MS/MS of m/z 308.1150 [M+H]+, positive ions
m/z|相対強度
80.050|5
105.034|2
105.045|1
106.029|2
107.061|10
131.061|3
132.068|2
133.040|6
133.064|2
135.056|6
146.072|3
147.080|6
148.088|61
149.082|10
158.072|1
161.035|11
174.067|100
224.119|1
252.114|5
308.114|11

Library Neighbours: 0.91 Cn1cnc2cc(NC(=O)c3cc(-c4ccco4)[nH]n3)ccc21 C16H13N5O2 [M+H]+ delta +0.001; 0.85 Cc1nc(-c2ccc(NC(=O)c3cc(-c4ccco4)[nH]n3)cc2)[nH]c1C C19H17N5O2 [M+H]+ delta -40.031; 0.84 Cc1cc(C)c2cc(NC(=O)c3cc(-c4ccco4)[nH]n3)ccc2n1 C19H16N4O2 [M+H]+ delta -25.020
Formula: C16H13N5O2
Fragments: 174.067 C9H8N3O+, 161.035 C8H5N2O2+, 148.088 C8H10N3+, 135.056 C7H7N2O+, 107.061 C6H7N2+
Groups: amide, benzene ring, furan, imidazole, pyrazole
Smiles: c1(-c2ccco2)cc(C(=O)Nc2ccc3ncn(C)c3c2)n[nH]1
Name: 5-(furan-2-yl)-N-(1-methyl-1H-1,3-benzodiazol-6-yl)-1H-pyrazole-3-carboxamide
Instrument: Bruker timsTOF Pro 2
Collision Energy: 40 eV
Ccs: 178.4
